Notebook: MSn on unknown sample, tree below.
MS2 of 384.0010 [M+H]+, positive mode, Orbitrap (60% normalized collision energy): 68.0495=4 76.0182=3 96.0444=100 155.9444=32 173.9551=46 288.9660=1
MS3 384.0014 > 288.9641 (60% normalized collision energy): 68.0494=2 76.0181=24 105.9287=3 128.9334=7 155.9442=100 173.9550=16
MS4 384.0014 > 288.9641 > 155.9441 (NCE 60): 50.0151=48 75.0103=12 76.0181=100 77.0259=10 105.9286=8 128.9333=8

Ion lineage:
C14H15BrN3O3S+ -(C5H5NO)-> C9H10BrN2O2S+ -(C4H7NO2S)-> C5H3BrN+
Deduce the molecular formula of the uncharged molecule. C14H14BrN3O3S. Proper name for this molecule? 3-bromo-5-{[3-(pyridin-4-yloxy)pyrrolidin-1-yl]sulfonyl}pyridine. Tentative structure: O=S(=O)(c1cncc(Br)c1)N1CCC(Oc2ccncc2)C1.
